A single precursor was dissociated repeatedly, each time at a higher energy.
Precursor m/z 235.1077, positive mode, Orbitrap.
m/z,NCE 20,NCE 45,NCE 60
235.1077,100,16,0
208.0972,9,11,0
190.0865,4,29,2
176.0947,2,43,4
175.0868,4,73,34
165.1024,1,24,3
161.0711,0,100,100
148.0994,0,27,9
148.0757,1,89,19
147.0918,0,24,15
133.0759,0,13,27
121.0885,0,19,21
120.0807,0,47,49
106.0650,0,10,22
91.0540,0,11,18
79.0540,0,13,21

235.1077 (C12H15N2O3+) is most intense at low collision energy but is overtaken by 161.0711 (C9H9N2O+) at high collision energy.
1. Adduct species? [M+H]+
2. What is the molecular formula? C12H14N2O3
3. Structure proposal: o1nc(C)c2c(C)c(CCC(=O)O)c(C)nc12
